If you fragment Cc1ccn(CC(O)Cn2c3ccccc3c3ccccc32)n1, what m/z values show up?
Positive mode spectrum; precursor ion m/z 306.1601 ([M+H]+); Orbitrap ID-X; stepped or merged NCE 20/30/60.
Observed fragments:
strong (>30%): 139.087 [C7H11N2O+] 180.081 [C13H10N+] 206.097 [C15H12N+] 288.150 [C19H18N3+] 306.160 [C19H20N3O+]
medium (5-30%): 83.060 [C4H7N2+] 95.060 [C5H7N2+] 121.076 [C7H9N2+] 191.073 [C14H9N+] 204.081 [C15H10N+] 205.089 [C15H11N+]
weak (<5%): 224.107 [C15H14NO+]
